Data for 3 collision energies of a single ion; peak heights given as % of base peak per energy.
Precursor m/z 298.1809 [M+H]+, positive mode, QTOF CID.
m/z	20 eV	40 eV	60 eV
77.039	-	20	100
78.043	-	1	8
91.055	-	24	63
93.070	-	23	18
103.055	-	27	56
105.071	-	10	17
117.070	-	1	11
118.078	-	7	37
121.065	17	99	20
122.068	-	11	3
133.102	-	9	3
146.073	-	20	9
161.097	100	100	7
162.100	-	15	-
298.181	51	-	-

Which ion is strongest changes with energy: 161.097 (C11H13O+) at the low end, 77.039 (C6H5+) at the high end.
{"fragments": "161.097 C11H13O+, 146.073 C10H10O+, 121.065 C8H9O+, 118.078 C9H10+, 117.070 C9H9+, 105.071 C8H9+, 103.055 C8H7+, 93.070 C7H9+", "formula": "C19H23NO2", "smiles": "CC(C)(C)c1ccc(C(=O)NCCc2ccc(O)cc2)cc1"}
